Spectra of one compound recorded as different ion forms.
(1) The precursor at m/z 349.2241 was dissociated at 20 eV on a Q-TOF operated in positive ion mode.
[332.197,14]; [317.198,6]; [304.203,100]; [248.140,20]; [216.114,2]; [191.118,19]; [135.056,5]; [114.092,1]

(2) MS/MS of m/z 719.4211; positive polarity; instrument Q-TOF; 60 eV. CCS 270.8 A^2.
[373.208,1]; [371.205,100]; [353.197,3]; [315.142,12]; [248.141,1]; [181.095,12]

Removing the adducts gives 348.2168 from 349.2241 as [M+H]+; 348.2159 from 719.4211 as [2M+Na]+.
FORMULA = C18H28N4O3
FRAGMENTS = from the [2M+Na]+ precursor, 371.205 C18H28N4NaO3+; 315.142 C14H20N4NaO3+; 181.095 C7H14N2NaO2+
SMILES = COCC1(C(N)=O)CCCN1C(=O)c1cc(C2CC2)n(C(C)(C)C)n1
